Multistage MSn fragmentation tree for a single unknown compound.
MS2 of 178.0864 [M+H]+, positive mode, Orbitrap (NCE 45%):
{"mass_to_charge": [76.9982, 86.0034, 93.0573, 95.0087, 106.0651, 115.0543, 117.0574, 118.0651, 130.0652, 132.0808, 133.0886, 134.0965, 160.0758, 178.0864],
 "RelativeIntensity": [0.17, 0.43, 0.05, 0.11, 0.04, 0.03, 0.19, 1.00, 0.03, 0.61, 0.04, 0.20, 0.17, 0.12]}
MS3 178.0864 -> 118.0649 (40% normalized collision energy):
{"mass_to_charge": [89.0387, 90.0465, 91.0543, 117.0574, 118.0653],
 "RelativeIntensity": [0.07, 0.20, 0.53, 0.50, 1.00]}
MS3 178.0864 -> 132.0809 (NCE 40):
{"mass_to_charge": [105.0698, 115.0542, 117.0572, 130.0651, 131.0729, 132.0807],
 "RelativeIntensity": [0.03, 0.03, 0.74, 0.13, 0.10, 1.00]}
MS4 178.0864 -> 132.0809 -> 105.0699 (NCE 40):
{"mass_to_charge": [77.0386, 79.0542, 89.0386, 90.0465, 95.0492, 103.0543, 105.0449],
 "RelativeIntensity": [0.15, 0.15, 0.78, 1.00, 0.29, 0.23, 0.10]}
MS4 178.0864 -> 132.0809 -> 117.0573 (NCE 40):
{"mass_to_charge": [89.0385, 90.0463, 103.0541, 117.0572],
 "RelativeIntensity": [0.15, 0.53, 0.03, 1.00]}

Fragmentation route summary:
C10H12NO2+ -(C2H4O2)-> C8H8N+
C10H12NO2+ -(CH2O2)-> C9H10N+ -(CHN)-> C8H9+
C10H12NO2+ -(CH2O2)-> C9H10N+ -(CH3)-> C8H7N+
1. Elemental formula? C10H11NO2
2. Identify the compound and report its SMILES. c1nccc(C)c1C1CC1C(=O)O
